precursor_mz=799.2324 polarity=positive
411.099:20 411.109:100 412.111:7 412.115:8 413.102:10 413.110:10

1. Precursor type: [2M+Na]+
2. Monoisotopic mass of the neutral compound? 388.1205
3. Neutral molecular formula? C18H20N4O4S
4. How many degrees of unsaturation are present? 11
5. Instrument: Bruker timsTOF Pro 2
6. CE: 60 eV
7. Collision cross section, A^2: 264.5
